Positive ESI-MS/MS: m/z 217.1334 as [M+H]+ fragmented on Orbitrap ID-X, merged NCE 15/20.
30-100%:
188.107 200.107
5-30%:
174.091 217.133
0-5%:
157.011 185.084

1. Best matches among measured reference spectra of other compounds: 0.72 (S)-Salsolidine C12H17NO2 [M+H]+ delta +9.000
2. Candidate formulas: C13H16N2O (-0.6 ppm)
3. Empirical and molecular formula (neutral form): C13H16N2O
4. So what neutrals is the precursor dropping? H3N (ammonia) to 200.107
5. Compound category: Alkaloids and derivatives > Harmala alkaloids
6. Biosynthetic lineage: Alkaloids; Tryptophan alkaloids; Carboline alkaloids
7. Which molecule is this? Tetrahydroharmine
8. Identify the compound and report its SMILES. c12ccc(OC)cc1[nH]c1c2CCNC1C
9. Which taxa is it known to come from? Banisteriopsis caapi
